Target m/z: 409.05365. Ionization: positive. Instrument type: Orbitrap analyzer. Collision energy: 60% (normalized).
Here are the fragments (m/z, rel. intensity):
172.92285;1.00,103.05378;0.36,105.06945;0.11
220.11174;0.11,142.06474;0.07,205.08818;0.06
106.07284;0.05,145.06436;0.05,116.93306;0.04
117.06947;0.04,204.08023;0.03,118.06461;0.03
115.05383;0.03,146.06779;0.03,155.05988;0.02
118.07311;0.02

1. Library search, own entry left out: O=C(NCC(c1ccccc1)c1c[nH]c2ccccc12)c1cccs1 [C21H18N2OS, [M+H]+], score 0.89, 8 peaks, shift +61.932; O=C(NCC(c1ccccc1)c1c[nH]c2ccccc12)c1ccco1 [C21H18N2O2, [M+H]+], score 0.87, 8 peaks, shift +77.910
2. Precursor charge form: [M+H]+
3. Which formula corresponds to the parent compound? C21H17BrN2O2
4. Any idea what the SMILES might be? O=C(NCC(c1ccccc1)c1c[nH]c2ccccc12)c1ccc(Br)o1
